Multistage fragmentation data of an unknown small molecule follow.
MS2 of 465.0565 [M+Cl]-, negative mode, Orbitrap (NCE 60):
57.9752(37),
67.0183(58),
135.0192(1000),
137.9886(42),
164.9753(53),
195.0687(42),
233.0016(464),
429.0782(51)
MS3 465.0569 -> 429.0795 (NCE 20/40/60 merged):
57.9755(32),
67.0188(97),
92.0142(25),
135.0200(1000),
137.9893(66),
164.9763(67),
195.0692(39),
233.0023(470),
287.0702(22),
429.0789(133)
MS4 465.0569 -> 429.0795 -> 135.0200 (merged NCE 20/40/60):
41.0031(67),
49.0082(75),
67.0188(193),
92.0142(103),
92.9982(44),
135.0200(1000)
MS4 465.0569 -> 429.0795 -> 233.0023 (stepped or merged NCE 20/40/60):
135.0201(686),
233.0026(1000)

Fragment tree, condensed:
C20H19Cl2N4O3S- -(ClH)-> C20H18ClN4O3S- -(C10H13ClN2)-> C10H5N2O3S-
- Formula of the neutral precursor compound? C20H19ClN4O3S
- Output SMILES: O=C(Nc1nc(CC(=O)N2CCN(c3cccc(Cl)c3)CC2)cs1)c1ccco1
